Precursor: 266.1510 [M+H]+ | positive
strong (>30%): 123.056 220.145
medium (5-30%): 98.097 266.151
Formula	C13H19N3O3
Groups	carboxylic acid, amide, piperidine, pyrazole
Smiles	Cc1cc(C(=O)N2CCCC(C)C2C(=O)O)nn1C
Name	1-(1,5-dimethyl-1H-pyrazole-3-carbonyl)-3-methylpiperidine-2-carboxylic acid
Instrument	Bruker timsTOF Pro 2
Collision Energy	stepped 20/40/60 eV
